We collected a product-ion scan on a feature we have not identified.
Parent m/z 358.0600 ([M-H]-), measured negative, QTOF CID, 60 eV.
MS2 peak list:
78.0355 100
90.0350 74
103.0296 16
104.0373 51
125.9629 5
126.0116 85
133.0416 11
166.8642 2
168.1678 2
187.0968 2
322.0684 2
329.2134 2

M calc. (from [M-H]-): 358.0600 + 1.0073 = 359.0673 Da
formula_candidates=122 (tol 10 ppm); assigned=C17H14ClN3O4; error=0.0 ppm; rdbe=12
Fragments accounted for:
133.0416 C7H5N2O-, loss of C10H8ClNO3
126.0116 C6H5ClN-, loss of C11H8N2O4
103.0296 C6H3N2-, loss of C11H10ClNO4
90.0350 C6H4N-, loss of C11H9ClN2O4
78.0355 C5H4N-, loss of C12H9ClN2O4
Match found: C17H14ClN3O4 / O=C(NC1CCN(c2ccccc2Cl)C1=O)c1ccc(C(=O)O)nc1
